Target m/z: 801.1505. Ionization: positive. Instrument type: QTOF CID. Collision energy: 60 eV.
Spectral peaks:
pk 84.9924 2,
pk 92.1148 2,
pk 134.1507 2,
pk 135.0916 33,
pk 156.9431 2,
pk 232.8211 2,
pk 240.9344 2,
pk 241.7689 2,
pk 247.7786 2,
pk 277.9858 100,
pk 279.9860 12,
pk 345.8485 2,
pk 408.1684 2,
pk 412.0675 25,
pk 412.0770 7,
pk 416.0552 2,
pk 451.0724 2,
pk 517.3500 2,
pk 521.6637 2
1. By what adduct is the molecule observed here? [2M+Na]+
2. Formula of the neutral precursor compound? C18H17Cl2N5O
3. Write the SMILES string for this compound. Cn1ncc2c1CCCC2Nc1cnn(-c2ccc(Cl)cc2)c(=O)c1Cl
